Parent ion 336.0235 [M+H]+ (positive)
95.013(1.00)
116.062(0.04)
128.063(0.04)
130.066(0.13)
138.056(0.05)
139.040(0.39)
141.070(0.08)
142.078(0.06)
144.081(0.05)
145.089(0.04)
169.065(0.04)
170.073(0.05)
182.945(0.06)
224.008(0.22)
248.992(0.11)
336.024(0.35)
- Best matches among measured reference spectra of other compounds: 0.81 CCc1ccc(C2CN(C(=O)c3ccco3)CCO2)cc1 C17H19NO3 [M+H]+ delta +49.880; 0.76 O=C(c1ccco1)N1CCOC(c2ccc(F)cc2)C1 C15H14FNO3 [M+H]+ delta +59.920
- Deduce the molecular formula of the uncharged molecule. C15H14BrNO3
- Exercise: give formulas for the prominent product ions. 224.008 C10H11BrN+; 182.945 C7H4BrO+; 139.040 C7H7O3+; 130.066 C9H8N+; 95.013 C5H3O2+
- Top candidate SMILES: O=C(c1ccco1)N1CCOC(c2ccccc2Br)C1
- Instrument: Bruker timsTOF Pro 2
- Energy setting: stepped 20/40/60 eV
- CCS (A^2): 163.5
